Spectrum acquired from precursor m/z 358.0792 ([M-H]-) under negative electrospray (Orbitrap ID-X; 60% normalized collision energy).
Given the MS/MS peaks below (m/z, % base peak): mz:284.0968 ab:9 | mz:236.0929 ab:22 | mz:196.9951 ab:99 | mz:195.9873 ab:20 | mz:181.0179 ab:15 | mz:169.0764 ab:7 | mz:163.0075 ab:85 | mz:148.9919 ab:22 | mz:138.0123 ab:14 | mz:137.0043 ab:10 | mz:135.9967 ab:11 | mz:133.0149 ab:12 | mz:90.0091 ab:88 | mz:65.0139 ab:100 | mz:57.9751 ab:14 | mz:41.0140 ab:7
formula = C16H17N5OS2
groups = amide; nitrile; thioether; benzene ring; pyrimidine
smiles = CSc1nc(N)nc(SCC(=O)Nc2c(C)cccc2C)c1C#N
